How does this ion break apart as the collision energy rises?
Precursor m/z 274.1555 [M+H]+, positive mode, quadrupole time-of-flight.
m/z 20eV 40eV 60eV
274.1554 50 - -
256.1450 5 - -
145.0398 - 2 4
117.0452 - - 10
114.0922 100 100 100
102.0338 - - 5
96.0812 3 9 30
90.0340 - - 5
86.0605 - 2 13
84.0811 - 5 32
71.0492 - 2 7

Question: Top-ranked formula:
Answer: C15H19N3O2
Question: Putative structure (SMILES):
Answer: N#Cc1ccccc1NC(=O)CCN1CCCC(O)C1
Question: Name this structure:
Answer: N-(2-cyanophenyl)-3-(3-hydroxypiperidin-1-yl)propanamide
